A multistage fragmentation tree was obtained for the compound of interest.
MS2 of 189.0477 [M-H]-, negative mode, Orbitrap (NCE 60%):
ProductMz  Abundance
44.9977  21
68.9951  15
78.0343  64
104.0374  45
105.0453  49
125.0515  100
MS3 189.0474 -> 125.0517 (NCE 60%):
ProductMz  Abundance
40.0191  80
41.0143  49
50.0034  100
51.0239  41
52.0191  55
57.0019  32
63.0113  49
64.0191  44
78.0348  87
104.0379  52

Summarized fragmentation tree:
C7H7F2N2O2- -(CHFO2)-> C6H6FN2-
- Formula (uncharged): C7H8F2N2O2
- Predicted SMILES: Cc1cc(C(F)F)nn1CC(=O)O
